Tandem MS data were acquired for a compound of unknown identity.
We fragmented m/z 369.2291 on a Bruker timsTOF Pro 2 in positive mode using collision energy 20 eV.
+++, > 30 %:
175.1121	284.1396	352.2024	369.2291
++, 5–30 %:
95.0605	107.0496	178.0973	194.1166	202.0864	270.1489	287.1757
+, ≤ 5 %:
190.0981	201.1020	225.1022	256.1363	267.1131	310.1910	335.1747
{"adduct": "[M+H]+", "formula": "C21H28N4O2", "smiles": "Cn1cc(C2NC(=O)CCC2NCc2cccc(OC3CCCC3)c2)cn1"}
